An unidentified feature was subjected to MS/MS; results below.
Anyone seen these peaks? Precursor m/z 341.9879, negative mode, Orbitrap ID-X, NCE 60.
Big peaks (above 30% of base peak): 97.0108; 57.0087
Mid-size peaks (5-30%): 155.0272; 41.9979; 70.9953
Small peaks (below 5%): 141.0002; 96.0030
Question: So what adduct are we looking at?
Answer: [M-H]-
Question: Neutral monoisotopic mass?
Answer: 342.9949
Question: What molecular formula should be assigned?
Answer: C13H11Cl2N3O2S
Question: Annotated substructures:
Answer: amide; urea; benzene ring; thiophene; aryl chloride
Question: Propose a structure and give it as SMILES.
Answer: Cc1ccsc1C(=O)NNC(=O)Nc1ccc(Cl)c(Cl)c1
